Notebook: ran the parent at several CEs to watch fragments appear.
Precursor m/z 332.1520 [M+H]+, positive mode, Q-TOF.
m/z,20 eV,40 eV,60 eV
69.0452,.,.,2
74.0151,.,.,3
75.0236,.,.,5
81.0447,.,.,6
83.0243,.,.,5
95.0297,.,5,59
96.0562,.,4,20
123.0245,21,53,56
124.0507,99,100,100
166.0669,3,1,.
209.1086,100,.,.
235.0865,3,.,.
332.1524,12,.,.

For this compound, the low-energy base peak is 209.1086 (C11H14FN2O+) and the high-energy base peak is 124.0507 (C5H6N3O+).
Formula: C16H18FN5O2
Smiles: Cn1nccc1NC(=O)N1CCN(C(=O)c2ccc(F)cc2)CC1
